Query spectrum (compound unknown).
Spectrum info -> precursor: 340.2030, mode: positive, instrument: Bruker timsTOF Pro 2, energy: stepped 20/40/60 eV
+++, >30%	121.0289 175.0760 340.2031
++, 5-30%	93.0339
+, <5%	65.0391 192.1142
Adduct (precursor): [M+H]+
Anyone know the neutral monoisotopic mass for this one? 339.1947
Q: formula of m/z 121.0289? C7H5O2+
Name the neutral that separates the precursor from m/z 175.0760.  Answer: C9H15N3
State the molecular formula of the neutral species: C20H25N3O2
Functional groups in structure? amide, benzene ring, piperidine, pyrazole
Canonical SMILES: Cc1cc(C2CCCN(C(=O)c3ccc(OCC4CC4)cc3)C2)n[nH]1
What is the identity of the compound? 1-[4-(cyclopropylmethoxy)benzoyl]-3-(5-methyl-1H-pyrazol-3-yl)piperidine
